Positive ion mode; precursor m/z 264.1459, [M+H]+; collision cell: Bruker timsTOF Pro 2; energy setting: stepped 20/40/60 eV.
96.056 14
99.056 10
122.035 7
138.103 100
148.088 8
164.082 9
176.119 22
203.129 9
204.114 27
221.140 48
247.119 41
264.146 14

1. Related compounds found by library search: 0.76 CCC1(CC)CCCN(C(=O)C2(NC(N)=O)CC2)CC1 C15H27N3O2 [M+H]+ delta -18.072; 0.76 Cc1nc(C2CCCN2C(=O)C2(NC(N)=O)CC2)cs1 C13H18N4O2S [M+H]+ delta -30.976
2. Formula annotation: C12H17N5O2
3. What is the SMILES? NC(=O)NC1(C(=O)Nc2cc3n(n2)CCCC3)CC1
